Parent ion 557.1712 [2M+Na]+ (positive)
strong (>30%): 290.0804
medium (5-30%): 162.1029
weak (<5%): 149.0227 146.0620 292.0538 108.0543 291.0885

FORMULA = C13H14FNO4
FRAGMENTS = 290.0804 C13H14FNNaO4+; 149.0227 C8H5O3+; 146.0620 C6H9FNO2+; 108.0543 C5H9NaO+
SMILES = O=C(c1cccc2c1OCO2)N1CC(F)CC1CO
INSTRUMENT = Bruker timsTOF Pro 2
COLLISION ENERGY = 60 eV
CCS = 220.6
